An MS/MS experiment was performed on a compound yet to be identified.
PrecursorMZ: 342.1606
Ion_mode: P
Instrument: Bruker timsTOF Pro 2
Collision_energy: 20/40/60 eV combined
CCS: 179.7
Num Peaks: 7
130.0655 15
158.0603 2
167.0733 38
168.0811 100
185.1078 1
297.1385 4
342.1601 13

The [M+H]+ assignment implies a neutral mass of 342.1606 - 1.0073 = 341.1533 Da.
A 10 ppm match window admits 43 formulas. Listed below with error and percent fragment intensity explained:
C22H19N3O +1.5 ppm, 100%
C19H20FN3O2 -1.9 ppm, 98%
C12H17F2N9O +2.7 ppm, 100%
Result: C22H19N3O (+1.5 ppm, RDBE 15). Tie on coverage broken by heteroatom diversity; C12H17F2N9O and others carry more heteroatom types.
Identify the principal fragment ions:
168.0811 C12H10N+, loss of C10H10N2O
167.0733 C12H9N+, loss of C10H11N2O
130.0655 C9H8N+, loss of C13H12N2O; indolylmethyl (quinolinium)
Here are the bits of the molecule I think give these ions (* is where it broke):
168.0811 *C(c1ccccc1)c1ccccn1
167.0733 *C(c1ccccc1)c1ccccn1
130.0655 *Cc1c[nH]c2ccccc12
With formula C22H19N3O, the structure that explains the spectrum is O=C(Cc1c[nH]c2ccccc12)NC(c1ccccc1)c1ccccn1.
